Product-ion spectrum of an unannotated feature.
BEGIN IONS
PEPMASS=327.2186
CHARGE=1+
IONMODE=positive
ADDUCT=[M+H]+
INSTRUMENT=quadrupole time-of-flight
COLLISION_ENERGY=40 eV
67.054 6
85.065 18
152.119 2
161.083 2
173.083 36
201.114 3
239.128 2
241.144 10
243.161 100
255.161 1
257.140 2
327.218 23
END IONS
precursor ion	C19H27N4O+
formula	C19H26N4O
smiles	c1cccc(-c2nnc(N3CC(C)C(C)C3)n2CC2CCCO2)c1
